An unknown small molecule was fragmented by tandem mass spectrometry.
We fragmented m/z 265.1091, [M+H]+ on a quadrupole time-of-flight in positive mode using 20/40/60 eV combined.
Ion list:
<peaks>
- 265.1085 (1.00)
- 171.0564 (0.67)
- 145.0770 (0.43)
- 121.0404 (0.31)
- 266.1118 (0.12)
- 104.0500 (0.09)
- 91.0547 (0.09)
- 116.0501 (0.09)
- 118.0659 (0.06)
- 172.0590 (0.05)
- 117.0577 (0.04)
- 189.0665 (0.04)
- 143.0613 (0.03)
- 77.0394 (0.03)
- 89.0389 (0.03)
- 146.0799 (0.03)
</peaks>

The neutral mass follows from [M+H]+ as 265.1091 - 1.0073 = 264.1018 Da.
For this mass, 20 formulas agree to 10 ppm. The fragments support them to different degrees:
C7H14ClFN8 +1.6 ppm, 71%
C12H13FN4O2 -1.6 ppm, 89%
C15H12N4O +2.7 ppm, 89%
C13H17N2O2P -3.6 ppm, 89%
Parsimony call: C15H12N4O (+2.7 ppm, RDBE 12) beats C12H13FN4O2, which covers the fragments equally but needs more heteroatom kinds.
The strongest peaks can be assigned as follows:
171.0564 C10H7N2O+, loss of C5H6N2
145.0770 C9H9N2+, loss of C6H4N2O
143.0613 C9H7N2+, loss of C6H6N2O
121.0404 C6H5N2O+, loss of C9H8N2
77.0394 C6H5+, loss of C9H8N4O; phenyl
Substructure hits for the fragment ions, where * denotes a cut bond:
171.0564 *C(=O)c1cn(-c2ccccc2)cn1
145.0770 *c1cn(-c2ccccc2)cn1
143.0613 *c1cn(-c2ccccc2)cn1
121.0404 *C(=O)Nc1cccnc1
What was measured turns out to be O=C(Nc1cccnc1)c1cn(-c2ccccc2)cn1, i.e. C15H12N4O.
